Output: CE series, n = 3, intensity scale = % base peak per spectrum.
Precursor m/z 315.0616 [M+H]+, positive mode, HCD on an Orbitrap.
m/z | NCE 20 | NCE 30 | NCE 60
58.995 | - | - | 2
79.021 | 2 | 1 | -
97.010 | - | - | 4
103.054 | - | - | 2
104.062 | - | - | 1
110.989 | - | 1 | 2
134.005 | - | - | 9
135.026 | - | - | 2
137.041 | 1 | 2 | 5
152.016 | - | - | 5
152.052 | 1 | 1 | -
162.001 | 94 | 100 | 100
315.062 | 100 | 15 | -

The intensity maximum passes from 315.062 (C16H15N2OS2+) at low energy to 162.001 (C8H4NOS+) at high energy.
Anyone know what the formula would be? C16H14N2OS2. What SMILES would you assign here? O=C(c1ccc2ncsc2c1)N1CCC(c2ccsc2)C1.
